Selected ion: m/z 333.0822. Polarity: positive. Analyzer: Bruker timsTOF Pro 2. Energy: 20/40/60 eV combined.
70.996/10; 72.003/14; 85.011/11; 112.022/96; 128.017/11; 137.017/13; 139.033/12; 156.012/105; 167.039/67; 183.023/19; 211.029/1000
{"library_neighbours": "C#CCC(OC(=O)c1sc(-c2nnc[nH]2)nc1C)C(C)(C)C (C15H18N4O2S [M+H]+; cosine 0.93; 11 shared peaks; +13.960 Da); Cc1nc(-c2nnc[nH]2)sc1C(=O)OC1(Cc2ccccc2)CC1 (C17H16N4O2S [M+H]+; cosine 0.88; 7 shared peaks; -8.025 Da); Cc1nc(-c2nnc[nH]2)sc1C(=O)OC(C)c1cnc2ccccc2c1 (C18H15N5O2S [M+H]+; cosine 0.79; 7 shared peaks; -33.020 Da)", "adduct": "[M+H]+", "neutral_mass": "332.0743", "formula": "C15H13FN4O2S", "rdbe": "11", "smiles": "Cc1nc(-c2nnc[nH]2)sc1C(=O)OC(C)c1cccc(F)c1"}
